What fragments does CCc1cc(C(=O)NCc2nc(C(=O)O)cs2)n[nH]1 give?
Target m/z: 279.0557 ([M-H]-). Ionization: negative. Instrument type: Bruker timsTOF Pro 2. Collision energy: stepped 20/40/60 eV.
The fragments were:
113.0188,1000 175.1003,138 235.0632,121 194.0420,48 105.0334,23 106.0400,21
